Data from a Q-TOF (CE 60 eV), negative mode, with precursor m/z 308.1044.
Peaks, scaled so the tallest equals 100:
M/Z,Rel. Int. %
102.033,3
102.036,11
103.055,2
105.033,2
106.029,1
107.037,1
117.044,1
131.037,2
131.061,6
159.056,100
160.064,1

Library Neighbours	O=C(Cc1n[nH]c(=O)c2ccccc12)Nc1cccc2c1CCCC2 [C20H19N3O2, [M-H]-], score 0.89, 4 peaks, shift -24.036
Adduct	[M-H]-
Formula	C17H15N3O3
Precursor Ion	C17H14N3O3-
Groups	amide, methoxy, benzene ring
Smiles	COc1ccc(NC(=O)Cc2n[nH]c(=O)c3ccccc23)cc1
